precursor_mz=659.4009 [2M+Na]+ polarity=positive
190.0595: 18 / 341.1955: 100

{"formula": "C17H26N4O2", "fragments": "341.1955 C17H26N4NaO2+; 190.0595 C7H9N3NaO2+", "smiles": "COCCn1ccc(NC(=O)N2CCCC3(CC=CCC3)C2)n1", "instrument": "Bruker timsTOF Pro 2", "collision_energy": "20/40/60 eV combined", "ccs": "249.1"}
